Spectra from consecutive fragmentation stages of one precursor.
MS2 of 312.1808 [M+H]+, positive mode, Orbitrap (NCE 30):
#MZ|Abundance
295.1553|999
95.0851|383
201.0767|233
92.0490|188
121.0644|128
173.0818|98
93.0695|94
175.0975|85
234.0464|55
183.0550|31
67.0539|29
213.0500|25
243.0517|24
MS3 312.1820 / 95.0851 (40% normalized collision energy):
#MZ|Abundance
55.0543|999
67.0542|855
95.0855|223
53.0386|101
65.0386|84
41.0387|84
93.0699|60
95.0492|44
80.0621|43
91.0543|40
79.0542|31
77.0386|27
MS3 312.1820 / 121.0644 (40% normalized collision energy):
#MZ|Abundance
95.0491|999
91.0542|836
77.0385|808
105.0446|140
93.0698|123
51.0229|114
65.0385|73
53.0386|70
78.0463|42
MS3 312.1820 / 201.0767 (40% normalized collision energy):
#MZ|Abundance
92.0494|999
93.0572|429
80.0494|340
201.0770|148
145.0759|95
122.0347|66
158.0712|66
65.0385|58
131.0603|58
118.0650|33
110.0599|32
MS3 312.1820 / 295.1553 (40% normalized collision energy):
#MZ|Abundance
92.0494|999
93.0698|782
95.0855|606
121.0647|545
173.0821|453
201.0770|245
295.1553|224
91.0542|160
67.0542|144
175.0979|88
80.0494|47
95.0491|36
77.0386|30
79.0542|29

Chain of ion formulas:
C17H22N5O+, minus C10H11N5O gives C7H11+
C17H22N5O+, minus C9H13N5 gives C8H9O+
C17H22N5O+, minus C7H13N gives C10H9N4O+
C17H22N5O+, minus H3N gives C17H19N4O+
Elemental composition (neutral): C17H21N5O
Can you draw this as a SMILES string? n1cc(NC(=O)C2CC3CC(N)C3C2)cn1Cc1cccnc1
